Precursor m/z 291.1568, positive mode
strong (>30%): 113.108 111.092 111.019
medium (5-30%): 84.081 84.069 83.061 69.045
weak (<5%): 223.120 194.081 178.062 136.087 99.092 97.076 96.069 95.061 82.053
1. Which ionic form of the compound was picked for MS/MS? [M+H]+
2. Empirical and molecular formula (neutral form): C13H18N6O2
3. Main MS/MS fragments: 113.108 C6H13N2+, 111.092 C6H11N2+, 111.019 C4H3N2O2+, 84.081 C5H10N+, 84.069 C4H8N2+
4. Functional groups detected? tertiary amine, urea, piperazine, imidazole
5. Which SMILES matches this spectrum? CCN1CCN(C(=O)Nc2ccon2)CC1c1ncc[nH]1
6. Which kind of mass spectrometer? Bruker timsTOF Pro 2
7. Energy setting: 40 eV
8. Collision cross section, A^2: 163.5
